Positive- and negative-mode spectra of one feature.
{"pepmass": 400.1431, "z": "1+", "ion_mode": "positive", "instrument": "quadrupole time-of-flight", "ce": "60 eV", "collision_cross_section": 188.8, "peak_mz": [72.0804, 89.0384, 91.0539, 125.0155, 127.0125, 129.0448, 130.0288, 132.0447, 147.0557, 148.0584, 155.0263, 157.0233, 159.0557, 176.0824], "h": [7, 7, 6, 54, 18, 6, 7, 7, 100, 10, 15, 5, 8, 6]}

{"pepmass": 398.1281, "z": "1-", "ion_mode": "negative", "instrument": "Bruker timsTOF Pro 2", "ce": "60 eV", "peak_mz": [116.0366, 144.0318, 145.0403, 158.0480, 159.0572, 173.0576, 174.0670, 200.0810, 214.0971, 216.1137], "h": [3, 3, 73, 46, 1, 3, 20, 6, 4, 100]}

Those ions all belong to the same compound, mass 399.1358 from 400.1431 as [M+H]+; 399.1354 from 398.1281 as [M-H]-.
What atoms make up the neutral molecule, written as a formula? C21H22ClN3O3
What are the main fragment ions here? from the [M+H]+ precursor, 159.0557 C9H7N2O+; 155.0263 C8H8ClO+; 147.0557 C8H7N2O+; 125.0155 C7H6Cl+; 89.0384 C7H5+
Deduced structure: COc1ccc(Cl)cc1CC(=O)N(Cc1nc2ccccc2c(=O)[nH]1)C(C)C
Name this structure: 2-(5-chloro-2-methoxyphenyl)-N-[(4-oxo-3,4-dihydroquinazolin-2-yl)methyl]-N-(propan-2-yl)acetamide
